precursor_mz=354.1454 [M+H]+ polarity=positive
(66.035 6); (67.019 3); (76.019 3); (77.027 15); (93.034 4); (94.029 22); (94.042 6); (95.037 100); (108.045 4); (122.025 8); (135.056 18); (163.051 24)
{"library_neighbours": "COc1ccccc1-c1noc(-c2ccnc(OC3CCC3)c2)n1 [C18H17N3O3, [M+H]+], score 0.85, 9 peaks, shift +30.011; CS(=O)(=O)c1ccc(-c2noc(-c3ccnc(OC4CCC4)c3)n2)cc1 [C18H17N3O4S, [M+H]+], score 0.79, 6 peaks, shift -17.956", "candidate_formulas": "C19H19N3O4 (+1.6 ppm), C11H24ClN7O2S (-5.5 ppm), C12H21F6N3S (+5.9 ppm), C18H22F2NO2P (+7.1 ppm); 66 CHNOPSFCl formulas within 10 ppm", "formula": "C19H19N3O4", "fragments": "163.051 C8H7N2O2+; 95.037 C5H5NO+; 94.029 C5H4NO+; 77.027 C5H3N+; 66.035 C4H4N+", "smiles": "COc1ccc(-c2noc(-c3ccnc(OC4CCC4)c3)n2)cc1OC", "instrument": "Bruker timsTOF Pro 2", "collision_energy": "60 eV", "ccs": "195.1"}
